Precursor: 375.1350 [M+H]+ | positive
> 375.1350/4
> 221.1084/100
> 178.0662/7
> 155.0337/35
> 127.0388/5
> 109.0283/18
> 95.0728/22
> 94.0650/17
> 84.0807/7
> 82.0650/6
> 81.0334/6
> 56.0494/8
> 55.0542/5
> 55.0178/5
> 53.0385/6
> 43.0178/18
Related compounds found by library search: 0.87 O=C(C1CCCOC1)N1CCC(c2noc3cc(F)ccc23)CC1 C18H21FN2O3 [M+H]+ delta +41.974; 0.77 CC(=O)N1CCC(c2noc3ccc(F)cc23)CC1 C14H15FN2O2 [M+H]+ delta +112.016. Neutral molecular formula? C19H19FN2O5. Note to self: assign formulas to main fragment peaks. 221.1084 C12H14FN2O+, 178.0662 C10H9FNO+, 155.0337 C7H7O4+, 109.0283 C6H5O2+, 95.0728 C6H9N+, 94.0650 C6H8N+, 84.0807 C5H10N+, 56.0494 C3H6N+. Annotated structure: O=c1cc(CO)oc(CN2CCC(c3noc4cc(F)ccc34)CC2)c1O. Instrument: Orbitrap ID-X, MSn scans merged into one pseudo-MS2. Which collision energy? merged NCE 20/30/40/60.
